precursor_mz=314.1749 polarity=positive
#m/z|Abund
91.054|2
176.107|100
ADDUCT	[M+H]+
FORMULA	C19H23NO3
FRAGMENTS	176.107 C11H14NO+
DIAGNOSTIC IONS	91.054 = benzyl/tropylium
CLASS	Benzenoids / Phenol ethers
GROUPS	secondary amine, benzene ring, morpholine
SMILES	C1NCCOC1C(Oc1ccccc1OCC)c1ccccc1
NAME	Reboxetine
INSTRUMENT	Orbitrap ID-X
COLLISION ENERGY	NCE 15%
